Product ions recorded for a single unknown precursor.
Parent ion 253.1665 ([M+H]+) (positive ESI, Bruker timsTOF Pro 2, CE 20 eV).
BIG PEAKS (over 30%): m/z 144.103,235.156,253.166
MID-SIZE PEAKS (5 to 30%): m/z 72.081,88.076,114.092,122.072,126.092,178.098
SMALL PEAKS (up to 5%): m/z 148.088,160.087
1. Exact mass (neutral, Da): 252.1586
2. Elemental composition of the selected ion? C12H21N4O2+
3. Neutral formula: C12H20N4O2
4. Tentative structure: Cc1ccnc(NCC2(CO)COCCN2C)n1
